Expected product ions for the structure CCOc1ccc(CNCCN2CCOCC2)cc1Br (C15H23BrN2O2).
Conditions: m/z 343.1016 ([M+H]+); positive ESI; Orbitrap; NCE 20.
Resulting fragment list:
**+++ [over 30%]** 212.9911 [C9H10BrO+]
**++ [5 to 30%]** 343.1017 [C15H24BrN2O2+], 184.9598 [C7H6BrO+], 114.0912 [C6H12NO+]
